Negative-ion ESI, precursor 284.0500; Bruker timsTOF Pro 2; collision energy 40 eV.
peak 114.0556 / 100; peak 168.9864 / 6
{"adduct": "[M-H]-", "formula": "C13H13ClFNO3", "fragments": "168.9864 C8H3ClFO-, 114.0556 C5H8NO2-", "rdbe": "7", "smiles": "O=C(O)C1CCCN1C(=O)Cc1ccc(F)cc1Cl"}
